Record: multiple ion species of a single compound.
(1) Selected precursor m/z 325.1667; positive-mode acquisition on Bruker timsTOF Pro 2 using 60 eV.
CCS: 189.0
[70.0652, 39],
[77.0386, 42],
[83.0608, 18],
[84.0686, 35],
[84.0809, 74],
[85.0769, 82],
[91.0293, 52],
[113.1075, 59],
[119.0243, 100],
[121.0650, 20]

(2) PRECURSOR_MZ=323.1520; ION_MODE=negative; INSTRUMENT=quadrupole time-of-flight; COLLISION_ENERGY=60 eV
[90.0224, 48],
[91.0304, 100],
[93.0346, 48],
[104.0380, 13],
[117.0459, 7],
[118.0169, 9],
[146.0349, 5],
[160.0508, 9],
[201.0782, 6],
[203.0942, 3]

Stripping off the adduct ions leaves 324.1594 from 325.1667 as [M+H]+, 324.1593 from 323.1520 as [M-H]-.
FORMULA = C18H20N4O2
FRAGMENTS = from the [M-H]- precursor, 160.0508 C8H6N3O-, 104.0380 C6H4N2-, 93.0346 C6H5O-, 91.0304 C5H3N2-, 90.0224 C5H2N2-
SMILES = N#Cc1c[nH]c(C(=O)N2CCN(CCOc3ccccc3)CC2)c1
